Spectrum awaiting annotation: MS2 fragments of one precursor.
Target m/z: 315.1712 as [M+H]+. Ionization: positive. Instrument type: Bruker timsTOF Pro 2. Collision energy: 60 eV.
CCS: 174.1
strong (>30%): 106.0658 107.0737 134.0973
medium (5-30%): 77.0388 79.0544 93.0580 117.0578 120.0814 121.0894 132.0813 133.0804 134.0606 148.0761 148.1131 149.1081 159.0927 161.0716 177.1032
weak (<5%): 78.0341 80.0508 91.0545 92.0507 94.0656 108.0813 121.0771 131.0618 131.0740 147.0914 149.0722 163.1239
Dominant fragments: 177.1032 C10H13N2O+; 134.0973 C9H12N+; 132.0813 C9H10N+; 121.0894 C8H11N+; 120.0814 C8H10N+; 107.0737 C7H9N+; 106.0658 C7H8N+; 77.0388 C6H5+. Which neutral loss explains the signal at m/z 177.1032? C8H10O2. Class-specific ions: 77.0388 = phenyl. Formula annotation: C18H22N2O3. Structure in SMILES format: COc1ccccc1OC(C)CNC(=O)c1ccc(C)nc1C.
